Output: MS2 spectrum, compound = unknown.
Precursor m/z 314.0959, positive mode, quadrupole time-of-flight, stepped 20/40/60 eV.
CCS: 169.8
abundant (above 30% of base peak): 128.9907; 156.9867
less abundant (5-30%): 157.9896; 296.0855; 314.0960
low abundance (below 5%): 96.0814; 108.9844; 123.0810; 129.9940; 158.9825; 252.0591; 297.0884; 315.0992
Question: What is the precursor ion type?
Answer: [M+H]+
Question: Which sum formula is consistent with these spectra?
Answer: C15H17ClFNO3
Question: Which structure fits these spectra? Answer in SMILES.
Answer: O=C(O)CC1CCCN(C(=O)c2cc(F)cc(Cl)c2)CC1
Question: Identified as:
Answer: 2-[1-(3-chloro-5-fluorobenzoyl)azepan-4-yl]acetic acid
